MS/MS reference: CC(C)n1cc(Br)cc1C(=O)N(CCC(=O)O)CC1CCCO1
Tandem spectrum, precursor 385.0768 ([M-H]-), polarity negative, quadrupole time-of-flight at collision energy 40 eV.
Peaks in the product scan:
143.946: 77 = C4H3BrN- / 271.008: 100 = C10H12BrN2O2- / 313.054: 7 = C13H18BrN2O2-
